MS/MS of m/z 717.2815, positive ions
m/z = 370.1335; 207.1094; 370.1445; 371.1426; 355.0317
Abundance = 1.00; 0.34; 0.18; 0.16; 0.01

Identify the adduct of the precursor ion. [2M+Na]+. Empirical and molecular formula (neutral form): C15H20F3N3O3. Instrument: Bruker timsTOF Pro 2. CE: 60 eV. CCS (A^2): 258.5.
